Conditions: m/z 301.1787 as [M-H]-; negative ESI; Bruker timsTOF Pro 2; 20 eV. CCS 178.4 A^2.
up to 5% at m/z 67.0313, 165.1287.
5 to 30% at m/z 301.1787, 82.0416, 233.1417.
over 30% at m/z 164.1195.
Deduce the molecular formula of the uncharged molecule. C15H22N6O
Identify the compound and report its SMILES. O=C(NCCn1ccnc1)Nc1ccnn1C1CCCCC1
